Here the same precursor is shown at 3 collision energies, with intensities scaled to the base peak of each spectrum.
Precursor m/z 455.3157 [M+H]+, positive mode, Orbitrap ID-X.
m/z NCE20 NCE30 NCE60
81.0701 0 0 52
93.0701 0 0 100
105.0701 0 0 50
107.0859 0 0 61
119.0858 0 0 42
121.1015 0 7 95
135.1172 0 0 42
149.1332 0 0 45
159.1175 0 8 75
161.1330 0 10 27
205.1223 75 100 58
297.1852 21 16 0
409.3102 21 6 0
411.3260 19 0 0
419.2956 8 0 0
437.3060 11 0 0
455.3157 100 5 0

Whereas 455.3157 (C29H43O4+) is the most intense fragment under gentle conditions, 93.0701 (C7H9+) prevails under harsh ones.
Q: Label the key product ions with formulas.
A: 437.3060 C29H41O3+, 411.3260 C28H43O2+, 409.3102 C28H41O2+, 297.1852 C20H25O2+, 205.1223 C13H17O2+, 161.1330 C12H17+, 159.1175 C12H15+, 149.1332 C11H17+
Q: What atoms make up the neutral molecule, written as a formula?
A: C29H42O4
Q: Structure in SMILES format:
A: C=C(CCC(C)C1CCC2C3=C(C(=O)CC21C)C1(C)CCC(=O)C(C)C1CC3)C(C)C(=O)O
Q: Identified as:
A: Antcin A
Q: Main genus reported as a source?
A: Taiwanofungus
